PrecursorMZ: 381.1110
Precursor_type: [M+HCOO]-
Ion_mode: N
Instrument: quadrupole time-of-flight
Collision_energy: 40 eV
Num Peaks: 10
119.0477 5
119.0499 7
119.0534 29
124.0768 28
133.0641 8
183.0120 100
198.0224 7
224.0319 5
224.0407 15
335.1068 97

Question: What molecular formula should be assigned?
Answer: C16H20N2O4S
Question: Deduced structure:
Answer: O=C(NC1CN(S(=O)(=O)c2cccc3c2OCC3)C1)C1CCC1
